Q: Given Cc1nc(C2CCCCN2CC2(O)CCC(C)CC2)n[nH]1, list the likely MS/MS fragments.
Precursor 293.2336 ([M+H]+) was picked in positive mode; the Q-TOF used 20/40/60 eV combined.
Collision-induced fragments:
mass/charge & int [%] \\
293.2344 & 100 \\
275.2237 & 94 \\
210.1859 & 44 \\
192.1753 & 64 \\
179.1297 & 3 \\
167.1290 & 5 \\
165.1140 & 8 \\
152.1182 & 3 \\
150.1281 & 8 \\
150.1030 & 22 \\
136.0871 & 3 \\
122.0716 & 4 \\
110.0714 & 3 \\
109.1015 & 14 \\
98.0966 & 3 \\
84.0806 & 24 \\
84.0554 & 12 \\
81.0697 & 4 \\
79.0539 & 3 \\
67.0540 & 7 \\
